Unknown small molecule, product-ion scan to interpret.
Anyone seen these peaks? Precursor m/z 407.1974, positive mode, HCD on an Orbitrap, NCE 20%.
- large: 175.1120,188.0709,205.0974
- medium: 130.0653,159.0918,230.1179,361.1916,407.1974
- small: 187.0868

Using [M+H]+, the arithmetic 407.1974 - 1.0073 gives 406.1901 Da for M.
5 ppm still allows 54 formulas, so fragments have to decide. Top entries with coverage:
C17H26N8O2S +0.4 ppm, 100%
C21H27FN2O5 -0.7 ppm, 96%
C24H26N2O4 +2.1 ppm, 100%
C11H29Cl2FN10O +3.5 ppm, 84%
Result: C24H26N2O4 (+2.1 ppm, RDBE 13). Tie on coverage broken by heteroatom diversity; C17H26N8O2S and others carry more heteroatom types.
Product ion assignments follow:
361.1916 C23H25N2O2+, loss of formic acid (or H2O + CO) (CH2O2)
205.0974 C11H13N2O2+, loss of C13H14O2
188.0709 C11H10NO2+, loss of C13H17NO2
175.1120 C12H15O+, loss of C12H12N2O3
159.0918 C10H11N2+, loss of C14H16O4; tryptophan immonium
Likely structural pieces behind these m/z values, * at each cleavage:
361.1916 *C(Cc1c[nH]c2ccccc12)NC(=O)Cc1ccc2c(c1)CCC(C)(C)O2
205.0974 *NC(Cc1c[nH]c2ccccc12)C(=O)O
188.0709 *C(Cc1c[nH]c2ccccc12)C(=O)O
175.1120 *Cc1ccc2c(c1)CCC(C)(C)O2
Superclass/class: Carboxylic acids and derivatives
The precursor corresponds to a C24H26N2O4 species with structure CC1(C)CCc2cc(CC(=O)NC(Cc3c[nH]c4ccccc34)C(=O)O)ccc2O1.
